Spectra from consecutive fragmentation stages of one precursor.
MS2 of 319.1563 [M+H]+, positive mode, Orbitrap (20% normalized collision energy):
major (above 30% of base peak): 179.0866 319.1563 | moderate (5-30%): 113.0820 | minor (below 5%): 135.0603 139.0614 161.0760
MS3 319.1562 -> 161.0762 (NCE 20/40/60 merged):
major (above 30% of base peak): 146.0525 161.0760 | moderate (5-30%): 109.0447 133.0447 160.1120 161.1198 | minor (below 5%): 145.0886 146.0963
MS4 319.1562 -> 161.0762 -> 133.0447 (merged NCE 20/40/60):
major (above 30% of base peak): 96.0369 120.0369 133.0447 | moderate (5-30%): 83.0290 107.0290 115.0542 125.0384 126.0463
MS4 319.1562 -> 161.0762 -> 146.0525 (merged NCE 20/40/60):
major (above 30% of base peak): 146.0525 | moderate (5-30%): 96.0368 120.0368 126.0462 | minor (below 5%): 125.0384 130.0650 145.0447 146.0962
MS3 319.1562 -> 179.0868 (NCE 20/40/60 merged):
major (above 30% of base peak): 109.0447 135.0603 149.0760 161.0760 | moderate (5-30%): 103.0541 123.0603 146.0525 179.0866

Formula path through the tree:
C16H20FN4O2+ -(C5H10N4O2)-> C11H10F+ -(C2H4)-> C9H6F+
C16H20FN4O2+ -(C5H10N4O2)-> C11H10F+ -(CH3)-> C10H7F+
C16H20FN4O2+ -(C5H8N4O)-> C11H12FO+
formula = C16H19FN4O2
smiles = CCn1cnnc1NC(=O)C1(c2cccc(F)c2)CCOCC1
